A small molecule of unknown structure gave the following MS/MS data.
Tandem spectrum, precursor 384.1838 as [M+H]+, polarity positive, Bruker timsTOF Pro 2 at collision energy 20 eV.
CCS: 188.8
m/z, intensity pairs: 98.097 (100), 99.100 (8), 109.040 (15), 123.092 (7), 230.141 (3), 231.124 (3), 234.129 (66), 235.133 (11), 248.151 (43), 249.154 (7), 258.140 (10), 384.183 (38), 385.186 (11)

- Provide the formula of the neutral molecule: C20H22FN5O2
- What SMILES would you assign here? Cn1cc(-c2nc(C3CCCCCN3C(=O)Cc3ccccc3F)no2)cn1
- Compound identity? 2-(2-fluorophenyl)-1-{2-[5-(1-methyl-1H-pyrazol-4-yl)-1,2,4-oxadiazol-3-yl]azepan-1-yl}ethan-1-one
